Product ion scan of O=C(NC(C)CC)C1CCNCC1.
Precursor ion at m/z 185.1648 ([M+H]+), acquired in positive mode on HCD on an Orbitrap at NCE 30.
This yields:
Ion at 112.0753, int. 1000
Ion at 84.0804, int. 296
Ion at 185.1646, int. 128
Ion at 74.0961, int. 52
Ion at 111.0913, int. 42
Ion at 94.0647, int. 38
